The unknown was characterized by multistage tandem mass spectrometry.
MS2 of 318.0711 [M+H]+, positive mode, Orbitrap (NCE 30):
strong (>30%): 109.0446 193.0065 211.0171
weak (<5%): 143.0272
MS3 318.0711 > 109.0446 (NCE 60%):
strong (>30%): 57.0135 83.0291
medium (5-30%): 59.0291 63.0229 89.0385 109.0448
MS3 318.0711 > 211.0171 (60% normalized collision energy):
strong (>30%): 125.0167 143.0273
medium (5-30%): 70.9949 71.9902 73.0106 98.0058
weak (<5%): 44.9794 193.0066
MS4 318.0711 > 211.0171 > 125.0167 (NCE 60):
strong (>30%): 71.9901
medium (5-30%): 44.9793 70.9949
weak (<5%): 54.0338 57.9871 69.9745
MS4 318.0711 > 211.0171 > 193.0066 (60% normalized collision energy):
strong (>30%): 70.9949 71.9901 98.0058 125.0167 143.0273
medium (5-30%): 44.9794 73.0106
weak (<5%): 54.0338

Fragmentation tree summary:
C15H13FN3O2S+ -(C8H7N3O2S)-> C7H6F+
FORMULA	C15H12FN3O2S
SMILES	Cc1cn2c(=O)c(C(=O)NCc3ccc(F)cc3)cnc2s1
